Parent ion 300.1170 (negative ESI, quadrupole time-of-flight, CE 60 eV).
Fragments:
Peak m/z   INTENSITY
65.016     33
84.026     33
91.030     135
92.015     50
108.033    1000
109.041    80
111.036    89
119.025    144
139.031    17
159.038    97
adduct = [M-H]-
formula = C13H17F2N3O3
rdbe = 6
smiles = CCC1OCCC1NC(=O)Nc1ccc(OC(F)F)nc1
name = rac-1-[6-(difluoromethoxy)pyridin-3-yl]-3-[(2R,3S)-2-ethyloxolan-3-yl]urea
